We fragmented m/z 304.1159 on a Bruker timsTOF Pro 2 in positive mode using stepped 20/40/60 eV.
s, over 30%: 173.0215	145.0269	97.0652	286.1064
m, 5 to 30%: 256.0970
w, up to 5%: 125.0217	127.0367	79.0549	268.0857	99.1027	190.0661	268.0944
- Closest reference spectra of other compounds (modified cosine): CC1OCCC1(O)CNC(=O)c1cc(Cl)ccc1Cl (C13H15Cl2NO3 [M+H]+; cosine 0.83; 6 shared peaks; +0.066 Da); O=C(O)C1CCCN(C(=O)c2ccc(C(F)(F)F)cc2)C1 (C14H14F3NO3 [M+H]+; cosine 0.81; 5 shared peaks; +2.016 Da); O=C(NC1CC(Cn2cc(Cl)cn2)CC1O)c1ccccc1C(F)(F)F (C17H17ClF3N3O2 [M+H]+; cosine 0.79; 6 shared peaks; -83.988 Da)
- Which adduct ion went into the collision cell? [M+H]+
- Which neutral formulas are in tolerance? C14H16F3NO3 (+1.3 ppm), C8H21N3O7S (-4.6 ppm), C7H22ClN7S2 (+6.5 ppm); 43 CHNOPSFCl formulas within 10 ppm
- Chemical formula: C14H16F3NO3
- Which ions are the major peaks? 286.1064 C14H15F3NO2+, 256.0970 C13H13F3NO+, 173.0215 C8H4F3O+, 145.0269 C7H4F3+, 97.0652 C6H9O+
- Ring/double-bond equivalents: 6
- Groups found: amide; alcohol; benzene ring; trifluoromethyl
- Annotated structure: O=C(NCC1(O)CCOCC1)c1ccc(C(F)(F)F)cc1
- What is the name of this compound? N-[(4-hydroxyoxan-4-yl)methyl]-4-(trifluoromethyl)benzamide
